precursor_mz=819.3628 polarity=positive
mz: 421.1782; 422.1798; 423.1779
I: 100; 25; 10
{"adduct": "[2M+Na]+", "neutral_mass": "398.1875", "formula": "C19H30N2O5S", "instrument": "Bruker timsTOF Pro 2", "collision_energy": "40 eV", "ccs": "282.9"}
